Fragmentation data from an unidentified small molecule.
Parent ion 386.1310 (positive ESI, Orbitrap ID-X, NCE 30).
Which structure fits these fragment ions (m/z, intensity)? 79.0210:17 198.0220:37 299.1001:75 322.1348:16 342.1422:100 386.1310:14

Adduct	[M+H]+
Neutral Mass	385.1238
Precursor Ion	C20H18F2N3O3+
Neutral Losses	CO2 (carbon dioxide) to 342.1422
Formula	C20H17F2N3O3
Name	Sarafloxacin
Smiles	O=C(O)c1cn(-c2ccc(F)cc2)c2cc(N3CCNCC3)c(F)cc2c1=O
